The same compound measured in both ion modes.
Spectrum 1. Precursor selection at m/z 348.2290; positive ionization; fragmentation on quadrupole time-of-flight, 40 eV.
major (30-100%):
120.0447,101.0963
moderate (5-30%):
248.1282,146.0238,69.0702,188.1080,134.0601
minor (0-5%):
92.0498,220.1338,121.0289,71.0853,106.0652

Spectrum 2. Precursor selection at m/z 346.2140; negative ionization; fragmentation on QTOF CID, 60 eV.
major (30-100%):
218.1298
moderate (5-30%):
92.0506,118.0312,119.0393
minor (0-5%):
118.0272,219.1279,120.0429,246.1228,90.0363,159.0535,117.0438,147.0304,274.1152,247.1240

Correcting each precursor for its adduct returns 347.2217 from 348.2290 as [M+H]+; 347.2213 from 346.2140 as [M-H]-.
Formula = C19H29N3O3
Fragments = from the [M-H]- precursor, 219.1279 C13H17NO2-; 119.0393 C7H5NO-; 118.0312 C7H4NO-; 92.0506 C6H6N-
Smiles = CCC(C)C(OC)C(=O)Nc1ccc(C(=O)N2CCN(C)CC2)cc1
Name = 2-methoxy-3-methyl-N-[4-(4-methylpiperazine-1-carbonyl)phenyl]pentanamide
